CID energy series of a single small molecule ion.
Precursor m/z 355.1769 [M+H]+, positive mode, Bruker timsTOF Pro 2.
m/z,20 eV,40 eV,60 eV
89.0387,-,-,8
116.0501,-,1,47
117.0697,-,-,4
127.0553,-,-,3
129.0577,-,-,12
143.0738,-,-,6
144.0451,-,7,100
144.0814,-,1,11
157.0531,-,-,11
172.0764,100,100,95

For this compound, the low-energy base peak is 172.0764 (C11H10NO+) and the high-energy base peak is 144.0451 (C9H6NO+).
Annotated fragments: 172.0764 C11H10NO+; 144.0814 C10H10N+; 144.0451 C9H6NO+; 129.0577 C9H7N+; 116.0501 C8H6N+. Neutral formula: C19H22N4O3. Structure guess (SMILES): CCn1cc(C(=O)N2CC(C)OC(c3nnc(C)o3)C2)c2ccccc21.
